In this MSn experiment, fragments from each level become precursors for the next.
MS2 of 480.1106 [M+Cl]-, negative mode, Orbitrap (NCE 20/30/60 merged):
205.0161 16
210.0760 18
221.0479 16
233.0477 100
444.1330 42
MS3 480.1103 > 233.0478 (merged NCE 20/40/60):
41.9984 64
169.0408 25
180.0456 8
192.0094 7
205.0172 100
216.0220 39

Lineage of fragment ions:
C22H24Cl2N3O5- -(C10H14ClNO4)-> C12H10ClN2O-
Q: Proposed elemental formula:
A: C22H24ClN3O5
Q: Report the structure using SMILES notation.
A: COc1cc(C(=O)N2CCC3(CC2)NC(=O)c2ccc(Cl)cc2N3)cc(OC)c1OC
Q: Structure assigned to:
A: 7'-CHLORO-1-(3,4,5-TRIMETHOXYBENZOYL)-3',4'-DIHYDRO-1'H-SPIRO[PIPERIDINE-4,2'-QUINAZOLIN]-4'-ONE
